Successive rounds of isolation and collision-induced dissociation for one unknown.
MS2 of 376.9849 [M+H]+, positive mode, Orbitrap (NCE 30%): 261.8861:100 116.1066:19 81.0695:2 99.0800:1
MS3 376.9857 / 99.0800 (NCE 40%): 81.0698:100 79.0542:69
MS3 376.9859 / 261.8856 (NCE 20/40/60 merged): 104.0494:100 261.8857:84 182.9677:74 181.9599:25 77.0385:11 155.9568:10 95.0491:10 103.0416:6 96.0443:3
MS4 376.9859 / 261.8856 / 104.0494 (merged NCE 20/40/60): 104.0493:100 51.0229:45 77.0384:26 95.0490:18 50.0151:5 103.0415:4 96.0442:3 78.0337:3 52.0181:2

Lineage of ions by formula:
C13H19Br2N2O+, minus C7H8Br2N2 gives C6H11O+
C13H19Br2N2O+, minus C6H13NO gives C7H6Br2N+
FORMULA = C13H18Br2N2O
CLASS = Benzene and substituted derivatives / Phenylmethylamines
SMILES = Nc1c(Br)cc(Br)cc1CNC1CCC(O)CC1
NAME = trans-4-[(2-amino-3,5-dibromophenyl)methylamino]cyclohexan-1-ol
